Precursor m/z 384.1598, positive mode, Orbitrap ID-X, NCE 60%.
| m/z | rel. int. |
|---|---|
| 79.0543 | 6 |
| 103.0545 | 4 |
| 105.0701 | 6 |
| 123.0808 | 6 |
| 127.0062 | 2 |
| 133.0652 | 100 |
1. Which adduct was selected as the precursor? [M+H]+
2. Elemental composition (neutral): C20H22ClN5O
3. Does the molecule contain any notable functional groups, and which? amide; benzene ring; pyridine; aryl chloride
4. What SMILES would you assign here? CCc1ccc(C(=O)N2CCCN(c3nnc4ccc(Cl)cn34)CC2)cc1
5. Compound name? 1-{6-CHLORO-[1,2,4]TRIAZOLO[4,3-A]PYRIDIN-3-YL}-4-(4-ETHYLBENZOYL)-1,4-DIAZEPANE
